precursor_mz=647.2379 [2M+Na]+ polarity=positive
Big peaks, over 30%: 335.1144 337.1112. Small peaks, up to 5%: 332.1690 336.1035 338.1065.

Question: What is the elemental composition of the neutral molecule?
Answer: C15H21ClN2O3
Question: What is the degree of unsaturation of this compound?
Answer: 6
Question: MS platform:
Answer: Bruker timsTOF Pro 2
Question: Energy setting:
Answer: 20/40/60 eV combined
Question: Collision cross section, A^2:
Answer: 258.6
